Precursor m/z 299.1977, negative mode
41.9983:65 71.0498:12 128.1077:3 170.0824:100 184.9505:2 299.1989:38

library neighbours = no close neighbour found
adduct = [M-H]-
neutral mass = 300.2049
candidate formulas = C15H28N2O4 (+0.2 ppm), C16H24N6 (-4.2 ppm), C16H29FN2S (+4.8 ppm)
formula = C15H28N2O4
fragments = 170.0824 C8H12NO3-; 71.0498 C4H7O-; 41.9983 CNO-
groups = alcohol, urea, morpholine
smiles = CC(C)C1CN(C(=O)NCCC2(O)CCOCC2)CCO1
name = N-[2-(4-hydroxyoxan-4-yl)ethyl]-2-(propan-2-yl)morpholine-4-carboxamide
instrument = Orbitrap ID-X, MSn scans merged into one pseudo-MS2
collision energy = NCE 20/30/40/60 merged
